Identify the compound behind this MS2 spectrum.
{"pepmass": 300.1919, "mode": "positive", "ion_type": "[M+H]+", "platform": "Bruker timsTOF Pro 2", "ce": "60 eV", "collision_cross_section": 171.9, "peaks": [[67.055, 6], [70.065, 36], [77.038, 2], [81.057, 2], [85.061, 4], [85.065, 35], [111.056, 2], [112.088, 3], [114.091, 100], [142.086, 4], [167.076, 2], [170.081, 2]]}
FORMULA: C14H25N3O4
SMILES: CNC(=O)C(C)(C)CNC(=O)CN1CCCCC(O)C1=O
NAME: 3-[2-(3-hydroxy-2-oxoazepan-1-yl)acetamido]-N,2,2-trimethylpropanamide
